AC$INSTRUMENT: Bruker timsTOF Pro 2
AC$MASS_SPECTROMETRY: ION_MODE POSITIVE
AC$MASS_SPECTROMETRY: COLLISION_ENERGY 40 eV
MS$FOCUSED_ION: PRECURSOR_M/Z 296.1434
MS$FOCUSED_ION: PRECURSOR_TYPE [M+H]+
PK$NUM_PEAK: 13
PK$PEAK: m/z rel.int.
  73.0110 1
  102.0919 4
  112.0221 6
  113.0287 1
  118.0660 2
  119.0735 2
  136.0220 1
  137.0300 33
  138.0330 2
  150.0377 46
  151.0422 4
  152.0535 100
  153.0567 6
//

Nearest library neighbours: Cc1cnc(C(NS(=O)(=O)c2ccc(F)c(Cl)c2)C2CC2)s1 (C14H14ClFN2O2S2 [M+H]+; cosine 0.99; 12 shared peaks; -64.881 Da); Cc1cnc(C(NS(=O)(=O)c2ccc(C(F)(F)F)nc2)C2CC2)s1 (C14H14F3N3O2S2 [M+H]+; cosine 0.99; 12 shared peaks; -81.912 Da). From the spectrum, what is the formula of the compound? C14H21N3O2S. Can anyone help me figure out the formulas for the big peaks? 152.0535 C8H10NS+, 150.0377 C8H8NS+, 137.0300 C7H7NS+, 112.0221 C5H6NS+, 102.0919 C5H12NO+. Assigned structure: Cc1cnc(C(NC(=O)N2CCOCC2C)C2CC2)s1.
